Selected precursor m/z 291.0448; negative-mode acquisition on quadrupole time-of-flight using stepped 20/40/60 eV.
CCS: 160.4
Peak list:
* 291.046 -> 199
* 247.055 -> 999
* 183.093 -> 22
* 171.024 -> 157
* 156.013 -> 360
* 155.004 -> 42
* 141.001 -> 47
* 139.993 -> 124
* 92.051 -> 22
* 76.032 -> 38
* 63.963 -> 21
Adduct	[M-H]-
Precursor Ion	C13H11N2O4S-
Neutral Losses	CO2 (carbon dioxide) to 247.055
Formula	C13H12N2O4S
Smiles	O=C(O)c1ccc(S(=O)(=O)NCc2ccccn2)cc1
